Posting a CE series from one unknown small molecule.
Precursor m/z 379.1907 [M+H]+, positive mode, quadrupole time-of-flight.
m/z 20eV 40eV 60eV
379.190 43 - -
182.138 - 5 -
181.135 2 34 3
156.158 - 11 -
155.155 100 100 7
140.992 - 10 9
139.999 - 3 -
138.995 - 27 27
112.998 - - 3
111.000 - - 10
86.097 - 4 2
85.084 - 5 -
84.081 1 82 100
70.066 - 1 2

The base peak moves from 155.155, C9H19N2+, at the lowest energy to 84.081, C5H10N+, at the highest.
Main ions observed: 181.135 C10H17N2O+, 155.155 C9H19N2+, 138.995 C7H4ClO+, 111.000 C6H4Cl+, 84.081 C5H10N+
What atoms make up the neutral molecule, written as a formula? C19H27ClN4O2
Identify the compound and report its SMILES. O=C(NCCNC(=O)N1CCC(CN2CCCC2)C1)c1ccc(Cl)cc1
